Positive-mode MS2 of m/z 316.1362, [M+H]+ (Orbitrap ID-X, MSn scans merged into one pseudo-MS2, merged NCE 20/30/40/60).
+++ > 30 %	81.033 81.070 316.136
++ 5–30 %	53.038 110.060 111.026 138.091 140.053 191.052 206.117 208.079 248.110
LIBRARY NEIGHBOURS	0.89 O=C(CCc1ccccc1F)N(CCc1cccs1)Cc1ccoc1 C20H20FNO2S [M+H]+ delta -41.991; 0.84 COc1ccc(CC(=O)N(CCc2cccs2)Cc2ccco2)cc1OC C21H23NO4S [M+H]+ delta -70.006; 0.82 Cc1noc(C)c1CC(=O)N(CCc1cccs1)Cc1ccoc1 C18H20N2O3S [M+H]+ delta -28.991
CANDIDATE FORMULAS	C18H21NO2S (-1.2 ppm), C13H22ClN5S (+1.5 ppm), C9H23FN5O2PS (-1.5 ppm), C10H23ClFN5OS (-2.1 ppm), C11H18FN7OS (+3.7 ppm); 20 CHNOPSFCl formulas within 5 ppm
FORMULA	C18H21NO2S
FRAGMENTS	208.079 C11H14NOS+, 206.117 C12H16NO2+, 191.052 C11H11OS+, 111.026 C6H7S+, 110.060 C6H8NO+, 81.070 C6H9+, 81.033 C5H5O+, 53.038 C4H5+
SMILES	O=C(C1CC=CCC1)N(CCc1cccs1)Cc1ccoc1
